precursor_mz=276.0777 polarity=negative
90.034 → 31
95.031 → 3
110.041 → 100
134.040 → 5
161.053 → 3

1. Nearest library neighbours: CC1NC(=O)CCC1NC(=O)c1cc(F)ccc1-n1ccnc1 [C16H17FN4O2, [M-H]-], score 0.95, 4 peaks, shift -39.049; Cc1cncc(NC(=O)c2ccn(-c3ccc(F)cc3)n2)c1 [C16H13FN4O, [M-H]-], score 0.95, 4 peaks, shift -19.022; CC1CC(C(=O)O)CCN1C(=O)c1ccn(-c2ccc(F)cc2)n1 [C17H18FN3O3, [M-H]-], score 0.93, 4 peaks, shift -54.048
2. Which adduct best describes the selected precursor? [M-H]-
3. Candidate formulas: C11H12ClN7 (+2.5 ppm), C10H17Cl2N5 (-4.1 ppm), C13H12FN3O3 (-4.7 ppm), C7H18F2N3O2PS (+8.8 ppm), C8H12FN5O5 (+9.9 ppm); 32 CHNOPSFCl formulas within 10 ppm
4. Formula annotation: C13H12FN3O3
5. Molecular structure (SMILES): Fc1cccc(-n2ccc(C(=O)NC(C)C(=O)O)n2)c1
6. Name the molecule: (2S)-2-{[1-(3-fluorophenyl)-1H-pyrazol-3-yl]formamido}propanoic acid
7. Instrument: Bruker timsTOF Pro 2
8. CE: 60 eV
9. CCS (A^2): 226.9
